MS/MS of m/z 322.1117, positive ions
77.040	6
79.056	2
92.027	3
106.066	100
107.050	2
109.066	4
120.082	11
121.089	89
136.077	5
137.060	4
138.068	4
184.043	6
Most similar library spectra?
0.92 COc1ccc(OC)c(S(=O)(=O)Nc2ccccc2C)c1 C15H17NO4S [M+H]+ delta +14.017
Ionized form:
[M+H]+
How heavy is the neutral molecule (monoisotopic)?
321.1035
Neutral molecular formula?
C16H19NO4S
Determine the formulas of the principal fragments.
184.043 C8H10NO2S+; 121.089 C8H11N+; 120.082 C8H10N+; 106.066 C7H8N+; 77.040 C6H5+
Which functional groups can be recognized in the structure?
methoxy, aniline nitrogen, sulfonamide, benzene ring
Give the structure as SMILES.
CCc1ccccc1NS(=O)(=O)c1cc(OC)ccc1OC
Which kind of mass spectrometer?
Bruker timsTOF Pro 2
Energy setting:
stepped 20/40/60 eV
Collision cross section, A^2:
169.6
